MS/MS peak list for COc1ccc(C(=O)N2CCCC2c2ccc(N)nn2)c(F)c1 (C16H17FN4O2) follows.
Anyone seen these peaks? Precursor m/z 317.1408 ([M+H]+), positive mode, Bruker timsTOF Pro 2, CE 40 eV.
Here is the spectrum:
[77.0388,2] = C6H5+
[95.0610,11]
[96.0563,2]
[110.0164,4]
[121.0755,4] = C7H9N2+
[131.0627,4]
[133.0642,22]
[138.0670,5]
[146.0719,5]
[148.0878,54]
[153.0331,13]
[153.0356,100] = C8H6FO2+
CCS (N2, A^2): 173.0
